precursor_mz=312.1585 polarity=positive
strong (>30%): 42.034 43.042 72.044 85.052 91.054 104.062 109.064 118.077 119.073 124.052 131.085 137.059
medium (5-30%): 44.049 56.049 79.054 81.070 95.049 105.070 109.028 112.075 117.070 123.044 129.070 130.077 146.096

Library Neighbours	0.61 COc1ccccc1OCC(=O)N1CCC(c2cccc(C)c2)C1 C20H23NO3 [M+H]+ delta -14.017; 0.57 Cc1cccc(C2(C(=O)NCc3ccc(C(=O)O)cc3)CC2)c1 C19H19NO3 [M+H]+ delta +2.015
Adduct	[M+H]+
Neutral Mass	311.1521
Candidate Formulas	C9H19F2N7O3 (-1.7 ppm), C12H18FN7O2 (+2.0 ppm), C19H21NO3 (-3.0 ppm); 15 CHNOPSFCl formulas within 5 ppm
Formula	C19H21NO3
Fragments	137.059 C8H9O2+, 119.073 C8H9N+, 109.064 C7H9O+, 104.062 C8H8+, 43.042 C2H5N+
Diagnostic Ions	91.054 = benzyl/tropylium
Smiles	O(CC(=O)N1CCC(c2ccccc2)C1)c1ccc(OC)cc1
Instrument	Orbitrap ID-X
Collision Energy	NCE 60
